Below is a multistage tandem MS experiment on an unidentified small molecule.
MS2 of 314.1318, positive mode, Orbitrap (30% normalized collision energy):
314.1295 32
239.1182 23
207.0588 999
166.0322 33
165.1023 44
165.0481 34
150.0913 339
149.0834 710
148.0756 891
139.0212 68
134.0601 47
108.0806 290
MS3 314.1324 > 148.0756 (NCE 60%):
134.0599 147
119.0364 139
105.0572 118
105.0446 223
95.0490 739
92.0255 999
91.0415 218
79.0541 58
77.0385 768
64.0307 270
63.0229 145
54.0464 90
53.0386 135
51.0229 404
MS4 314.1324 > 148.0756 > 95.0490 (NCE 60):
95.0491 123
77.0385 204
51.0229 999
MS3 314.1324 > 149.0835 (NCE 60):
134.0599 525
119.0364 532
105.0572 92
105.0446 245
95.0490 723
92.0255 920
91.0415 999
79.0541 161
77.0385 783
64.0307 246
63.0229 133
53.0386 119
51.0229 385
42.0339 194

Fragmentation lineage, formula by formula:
C17H20N3OS+ -(C8H10N2S)-> C9H10NO+ -(C3H3N)-> C6H7O+
C17H20N3OS+ -(C8H9N2S)-> C9H11NO+
Precursor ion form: [M+H]+. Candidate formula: C17H19N3OS. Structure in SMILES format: COc1ccc(C(C)=NNC(=S)Nc2cccc(C)c2)cc1.
